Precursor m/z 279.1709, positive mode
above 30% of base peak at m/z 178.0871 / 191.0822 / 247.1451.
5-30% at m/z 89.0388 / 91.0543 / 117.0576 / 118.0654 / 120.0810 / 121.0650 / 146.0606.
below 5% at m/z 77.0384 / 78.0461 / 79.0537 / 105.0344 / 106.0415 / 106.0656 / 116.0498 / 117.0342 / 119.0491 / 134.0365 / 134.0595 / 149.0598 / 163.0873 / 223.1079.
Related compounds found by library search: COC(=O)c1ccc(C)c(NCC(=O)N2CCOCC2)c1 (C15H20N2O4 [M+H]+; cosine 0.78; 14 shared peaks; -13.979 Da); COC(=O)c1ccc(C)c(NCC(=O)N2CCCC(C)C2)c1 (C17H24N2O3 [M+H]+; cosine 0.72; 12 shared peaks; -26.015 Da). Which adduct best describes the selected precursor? [M+H]+. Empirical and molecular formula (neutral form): C15H22N2O3. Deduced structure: COC(=O)c1ccc(C)c(NCC(=O)NC(C)(C)C)c1. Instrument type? Bruker timsTOF Pro 2. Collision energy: 20/40/60 eV combined. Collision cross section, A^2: 172.9.
